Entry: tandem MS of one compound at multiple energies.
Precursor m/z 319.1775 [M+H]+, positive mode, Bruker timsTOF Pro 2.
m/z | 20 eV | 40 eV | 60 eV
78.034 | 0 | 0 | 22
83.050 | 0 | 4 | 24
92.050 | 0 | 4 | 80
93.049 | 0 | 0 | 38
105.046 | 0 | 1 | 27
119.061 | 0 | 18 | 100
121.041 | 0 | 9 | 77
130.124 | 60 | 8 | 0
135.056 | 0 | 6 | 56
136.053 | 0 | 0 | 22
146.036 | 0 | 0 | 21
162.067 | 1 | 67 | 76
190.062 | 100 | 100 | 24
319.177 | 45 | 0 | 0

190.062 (C9H8N3O2+) rules the low-energy spectrum, and 119.061 (C7H7N2+) rules the high-energy one.
{"fragments": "190.062 C9H8N3O2+, 162.067 C8H8N3O+, 146.036 C7H4N3O+, 135.056 C7H7N2O+, 130.124 C7H16NO+, 121.041 C6H5N2O+, 119.061 C7H7N2+, 105.046 C6H5N2+", "formula": "C16H22N4O3", "smiles": "CCN(CC1CCCO1)C(=O)Nc1cc(-c2ccco2)nn1C"}
